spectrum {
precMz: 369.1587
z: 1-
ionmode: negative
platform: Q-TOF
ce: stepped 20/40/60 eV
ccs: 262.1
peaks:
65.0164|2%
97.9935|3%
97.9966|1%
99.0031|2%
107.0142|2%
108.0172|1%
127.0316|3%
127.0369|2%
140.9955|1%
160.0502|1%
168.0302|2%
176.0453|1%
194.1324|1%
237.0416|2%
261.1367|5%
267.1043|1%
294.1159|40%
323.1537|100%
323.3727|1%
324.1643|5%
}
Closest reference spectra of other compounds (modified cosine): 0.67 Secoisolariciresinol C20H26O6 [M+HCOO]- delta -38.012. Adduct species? [M+HCOO]-. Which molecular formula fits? C15H24N4O2S. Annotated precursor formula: C16H25N4O4S-. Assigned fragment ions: 324.1643 C15H24N4O2S-; 323.1537 C15H23N4O2S-. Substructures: amide; lactam; thiazole. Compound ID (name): N-[(2S,3R)-2-tert-butyl-6-oxopiperidin-3-yl]-2-(ethylamino)-1,3-thiazole-5-carboxamide. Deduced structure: CCNc1ncc(C(=O)NC2CCC(=O)NC2C(C)(C)C)s1.
